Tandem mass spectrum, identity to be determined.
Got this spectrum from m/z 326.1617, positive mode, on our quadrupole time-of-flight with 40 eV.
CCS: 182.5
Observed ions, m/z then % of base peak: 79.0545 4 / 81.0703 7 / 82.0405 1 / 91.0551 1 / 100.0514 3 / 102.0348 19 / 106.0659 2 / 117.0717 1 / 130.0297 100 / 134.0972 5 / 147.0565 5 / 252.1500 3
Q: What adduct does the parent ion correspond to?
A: [M+H]+
Q: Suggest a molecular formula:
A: C17H19N5O2
Q: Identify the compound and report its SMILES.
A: N#Cc1cccc(C(=O)NC2CCCCC2n2cc(CO)nn2)c1
Q: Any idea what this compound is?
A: 3-cyano-N-[(1S,2R)-2-[4-(hydroxymethyl)-1H-1,2,3-triazol-1-yl]cyclohexyl]benzamide
